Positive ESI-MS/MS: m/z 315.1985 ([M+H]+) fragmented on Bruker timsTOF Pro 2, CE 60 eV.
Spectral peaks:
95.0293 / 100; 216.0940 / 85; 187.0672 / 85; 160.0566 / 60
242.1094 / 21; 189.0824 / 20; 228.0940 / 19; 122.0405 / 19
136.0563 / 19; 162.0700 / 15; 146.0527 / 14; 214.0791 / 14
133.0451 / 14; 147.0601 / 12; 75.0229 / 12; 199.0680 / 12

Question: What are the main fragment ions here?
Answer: 242.1094 C14H13FN3+, 216.0940 C12H11FN3+, 189.0824 C11H10FN2+, 187.0672 C11H8FN2+, 95.0293 C6H4F+
Question: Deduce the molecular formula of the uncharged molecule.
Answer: C18H23FN4
Question: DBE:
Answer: 9
Question: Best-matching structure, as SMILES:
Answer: CCNC1CCN(c2nnc(-c3cccc(F)c3)cc2C)CC1
Question: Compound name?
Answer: N-ethyl-1-[6-(3-fluorophenyl)-4-methylpyridazin-3-yl]piperidin-4-amine
